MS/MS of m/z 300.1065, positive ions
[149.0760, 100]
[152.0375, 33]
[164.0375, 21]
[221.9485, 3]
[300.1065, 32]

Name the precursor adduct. [M+H]+. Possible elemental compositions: C14H18FNO3S (+0.3 ppm), C10H17N7S2 (+1.8 ppm), C14H16ClF2N3 (-2.9 ppm), C17H17NO2S (+4.1 ppm), C9H13F4N5O2 (-4.4 ppm); 18 CHNOPSFCl formulas within 5 ppm. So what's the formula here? C14H18FNO3S. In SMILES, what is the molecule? CCS(=O)(=O)CC(=O)N1CCCC1c1cccc(F)c1. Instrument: Orbitrap ID-X. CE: NCE 20.
